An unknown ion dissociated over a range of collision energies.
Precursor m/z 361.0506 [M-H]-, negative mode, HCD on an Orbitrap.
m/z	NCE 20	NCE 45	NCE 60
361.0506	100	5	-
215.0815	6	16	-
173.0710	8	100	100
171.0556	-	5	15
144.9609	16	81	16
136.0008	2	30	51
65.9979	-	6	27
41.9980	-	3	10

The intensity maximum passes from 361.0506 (C18H15Cl2N2O2-) at low energy to 173.0710 (C10H9N2O-) at high energy.
Q: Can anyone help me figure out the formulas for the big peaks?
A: 215.0815 C12H11N2O2-, 173.0710 C10H9N2O-, 171.0556 C10H7N2O-, 144.9609 C6H3Cl2-
Q: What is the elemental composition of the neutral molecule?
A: C18H16Cl2N2O2
Q: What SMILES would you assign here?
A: CC(=O)N1CCCc2ccc(NC(=O)c3ccc(Cl)cc3Cl)cc21
